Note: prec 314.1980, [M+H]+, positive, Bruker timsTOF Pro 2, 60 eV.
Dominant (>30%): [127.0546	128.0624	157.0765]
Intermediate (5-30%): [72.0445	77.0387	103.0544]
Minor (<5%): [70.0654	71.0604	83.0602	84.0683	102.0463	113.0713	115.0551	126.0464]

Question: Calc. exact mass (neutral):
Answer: 313.1903
Question: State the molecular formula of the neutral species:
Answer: C17H23N5O
Question: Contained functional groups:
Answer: tertiary amine, urea, benzene ring, piperazine, pyrazole
Question: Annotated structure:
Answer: CN(C)C(=O)N1CCN(Cc2cc(-c3ccccc3)[nH]n2)CC1
